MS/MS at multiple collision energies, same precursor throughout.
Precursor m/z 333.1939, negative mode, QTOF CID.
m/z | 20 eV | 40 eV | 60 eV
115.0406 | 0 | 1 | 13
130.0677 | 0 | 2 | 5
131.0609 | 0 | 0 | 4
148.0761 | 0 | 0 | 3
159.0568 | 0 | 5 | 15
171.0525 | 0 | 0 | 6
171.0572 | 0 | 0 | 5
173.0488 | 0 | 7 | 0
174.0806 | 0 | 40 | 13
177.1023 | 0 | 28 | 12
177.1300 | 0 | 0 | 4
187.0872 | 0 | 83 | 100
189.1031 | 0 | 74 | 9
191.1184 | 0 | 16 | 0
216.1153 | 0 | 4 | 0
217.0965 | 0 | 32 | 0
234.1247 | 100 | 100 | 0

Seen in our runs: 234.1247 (C12H16N3O2-) tops the low-energy scan, 187.0872 (C11H11N2O-) tops the high-energy scan.
Adduct: [M-H]-
Fragments: 234.1247 C12H16N3O2-; 217.0965 C12H13N2O2-; 191.1184 C11H15N2O-; 189.1031 C11H13N2O-; 187.0872 C11H11N2O-; 177.1023 C10H13N2O-; 174.0806 C10H10N2O-; 159.0568 C9H7N2O-
Formula: C17H26N4O3
Smiles: Cc1ccc(C(=O)N(C)C)cc1NCC(=O)NC(=O)NC(C)(C)C
